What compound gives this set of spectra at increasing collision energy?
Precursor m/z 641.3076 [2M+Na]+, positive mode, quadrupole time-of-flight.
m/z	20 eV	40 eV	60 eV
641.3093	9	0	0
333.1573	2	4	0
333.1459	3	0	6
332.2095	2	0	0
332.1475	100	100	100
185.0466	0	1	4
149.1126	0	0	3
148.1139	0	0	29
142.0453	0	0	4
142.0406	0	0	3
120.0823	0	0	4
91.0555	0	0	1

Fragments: 332.1475 C17H19N5NaO+; 148.1139 C10H14N+
Formula: C17H19N5O
Smiles: C(NC(=O)c1nccn2ccnc12)c1ccccc1N(C)CC
